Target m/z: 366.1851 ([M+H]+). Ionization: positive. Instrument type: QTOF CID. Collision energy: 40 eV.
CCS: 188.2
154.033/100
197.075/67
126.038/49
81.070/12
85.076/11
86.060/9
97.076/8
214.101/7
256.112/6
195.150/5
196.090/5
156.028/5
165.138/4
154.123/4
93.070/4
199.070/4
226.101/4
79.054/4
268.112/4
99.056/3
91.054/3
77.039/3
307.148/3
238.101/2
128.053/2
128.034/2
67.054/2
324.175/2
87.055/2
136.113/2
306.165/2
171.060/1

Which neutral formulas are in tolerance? C18H27N3O3S (+1.4 ppm), C10H23F4N7O3 (-5.6 ppm), C18H30ClF2NS (+6.2 ppm), C15H31N3O3S2 (-7.8 ppm), C15H29Cl2N5O (+8.0 ppm); 53 CHNOPSFCl formulas within 10 ppm. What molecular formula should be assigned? C18H27N3O3S. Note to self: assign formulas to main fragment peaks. 197.075 C9H13N2OS+, 154.033 C7H8NOS+, 126.038 C6H8NS+. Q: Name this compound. 1-[10-(2-propyl-1,3-thiazole-5-carbonyl)-3-oxa-7,10-diazaspiro[5.6]dodecan-7-yl]ethan-1-one. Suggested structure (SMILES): CCCc1ncc(C(=O)N2CCN(C(C)=O)C3(CCOCC3)CC2)s1.
